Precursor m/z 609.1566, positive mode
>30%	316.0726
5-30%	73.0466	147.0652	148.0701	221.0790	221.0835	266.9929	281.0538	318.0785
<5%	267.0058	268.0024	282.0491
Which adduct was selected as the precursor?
[2M+Na]+
If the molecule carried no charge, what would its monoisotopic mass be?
293.0834
Molecular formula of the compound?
C13H15N3O3S
Label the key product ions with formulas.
316.0726 C13H15N3NaO3S+
Deduced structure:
c1ccc(S(C)(=O)=O)c(-n2cc(C(=O)N(C)C)cn2)c1
Instrument:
Bruker timsTOF Pro 2
CE:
60 eV
CCS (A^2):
228.6
